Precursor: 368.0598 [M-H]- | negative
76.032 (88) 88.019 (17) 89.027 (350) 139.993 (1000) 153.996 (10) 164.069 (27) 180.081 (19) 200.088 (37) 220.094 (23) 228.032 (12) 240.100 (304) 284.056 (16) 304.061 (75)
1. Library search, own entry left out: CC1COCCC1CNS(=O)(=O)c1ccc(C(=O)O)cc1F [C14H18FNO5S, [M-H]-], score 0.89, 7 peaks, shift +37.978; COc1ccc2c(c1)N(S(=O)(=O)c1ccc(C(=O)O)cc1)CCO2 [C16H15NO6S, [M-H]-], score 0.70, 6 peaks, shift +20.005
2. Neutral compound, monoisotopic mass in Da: 369.0658
3. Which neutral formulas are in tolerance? C14H15F4NO4S (+3.5 ppm), C11H22ClF2NO4S2 (+6.5 ppm), C10H22F2NO5PS2 (+7.0 ppm), C15H16F5NS2 (+7.2 ppm), C8H21ClFN5O4S2 (-10.0 ppm); 142 CHNOPSFCl formulas within 10 ppm
4. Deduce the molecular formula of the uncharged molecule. C14H15F4NO4S
5. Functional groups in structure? carboxylic acid, sulfonamide, benzene ring, trifluoromethyl, aryl fluoride
6. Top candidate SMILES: C1(NS(=O)(=O)c2ccc(C(=O)O)cc2F)CCCCC1C(F)(F)F
7. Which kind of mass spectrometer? Bruker timsTOF Pro 2
8. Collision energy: 40 eV
9. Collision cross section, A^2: 179.2
